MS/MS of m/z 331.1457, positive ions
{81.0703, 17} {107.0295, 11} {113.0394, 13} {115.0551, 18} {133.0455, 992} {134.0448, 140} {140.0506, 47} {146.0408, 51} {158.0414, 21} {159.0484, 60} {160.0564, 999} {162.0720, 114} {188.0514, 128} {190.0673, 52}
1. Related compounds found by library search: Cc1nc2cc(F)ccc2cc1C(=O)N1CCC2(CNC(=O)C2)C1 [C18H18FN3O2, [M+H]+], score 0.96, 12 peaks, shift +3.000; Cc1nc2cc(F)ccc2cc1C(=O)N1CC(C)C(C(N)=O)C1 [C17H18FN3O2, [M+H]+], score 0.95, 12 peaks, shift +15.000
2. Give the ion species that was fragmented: [M+H]+
3. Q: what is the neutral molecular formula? C18H19FN2O3
4. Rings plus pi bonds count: 10
5. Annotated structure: Cc1nc2cc(F)ccc2cc1C(=O)NC1CCC(C(=O)O)CC1
6. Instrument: Bruker timsTOF Pro 2
7. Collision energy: 60 eV
8. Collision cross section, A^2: 183.6
